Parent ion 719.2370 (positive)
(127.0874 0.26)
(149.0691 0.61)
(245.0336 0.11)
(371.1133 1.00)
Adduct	[2M+Na]+
Formula	C16H17FN4O4
Fragments	127.0874 C6H11N2O+
Smiles	O=C(NCCCN1CCOC1=O)c1nn(-c2ccccc2F)cc1O
Instrument	Bruker timsTOF Pro 2
Collision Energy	40 eV
Ccs	238.6
